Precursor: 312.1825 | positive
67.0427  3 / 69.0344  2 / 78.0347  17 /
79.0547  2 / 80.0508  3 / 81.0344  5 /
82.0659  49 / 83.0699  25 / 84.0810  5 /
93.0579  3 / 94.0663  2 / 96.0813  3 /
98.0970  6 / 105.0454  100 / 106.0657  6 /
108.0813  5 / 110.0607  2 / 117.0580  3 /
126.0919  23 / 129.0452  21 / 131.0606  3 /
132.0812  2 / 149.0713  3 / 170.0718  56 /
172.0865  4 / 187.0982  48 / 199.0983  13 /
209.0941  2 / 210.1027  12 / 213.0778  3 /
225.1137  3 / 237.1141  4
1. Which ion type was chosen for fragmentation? [M+H]+
2. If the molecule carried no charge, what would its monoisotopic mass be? 311.1746
3. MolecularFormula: C17H21N5O
4. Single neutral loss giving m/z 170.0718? C7H14N2O
5. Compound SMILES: Cc1cc(NCC2CCN(C)C(=O)C2)nc(-c2ccccn2)n1
6. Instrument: Bruker timsTOF Pro 2
7. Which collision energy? 60 eV
8. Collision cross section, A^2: 171.0
